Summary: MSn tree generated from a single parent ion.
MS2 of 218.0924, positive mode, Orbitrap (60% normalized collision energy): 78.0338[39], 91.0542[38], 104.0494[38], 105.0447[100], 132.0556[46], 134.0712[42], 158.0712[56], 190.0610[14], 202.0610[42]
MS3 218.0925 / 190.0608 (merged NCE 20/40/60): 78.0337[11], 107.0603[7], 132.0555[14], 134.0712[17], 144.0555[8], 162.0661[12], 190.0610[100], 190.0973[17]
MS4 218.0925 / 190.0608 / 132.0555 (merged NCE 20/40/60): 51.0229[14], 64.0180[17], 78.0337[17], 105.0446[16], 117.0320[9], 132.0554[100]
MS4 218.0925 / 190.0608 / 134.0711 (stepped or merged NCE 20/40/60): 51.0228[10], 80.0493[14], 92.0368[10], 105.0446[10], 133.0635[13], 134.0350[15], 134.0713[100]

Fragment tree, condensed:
C11H12N3O2+, minus C2H4 gives C9H8N3O2+, minus C2H2O2 gives C7H6N3+
C11H12N3O2+, minus C2H4 gives C9H8N3O2+, minus C2O2 gives C7H8N3+
{"adduct": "[M+H]+", "formula": "C11H11N3O2", "smiles": "Cn1ncc2c(C(=O)O)cc(C3CC3)nc21"}
